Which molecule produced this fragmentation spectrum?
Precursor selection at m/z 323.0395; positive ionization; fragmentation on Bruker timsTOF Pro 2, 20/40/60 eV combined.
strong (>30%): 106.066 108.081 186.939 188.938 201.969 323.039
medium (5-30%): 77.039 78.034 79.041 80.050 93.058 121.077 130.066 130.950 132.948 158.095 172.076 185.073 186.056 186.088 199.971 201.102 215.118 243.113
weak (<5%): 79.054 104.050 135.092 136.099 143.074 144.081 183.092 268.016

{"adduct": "[M+H]+", "formula": "C14H15BrN2O2", "smiles": "Cc1cc(Br)oc1C(=O)N(C)C(C)c1cccnc1"}
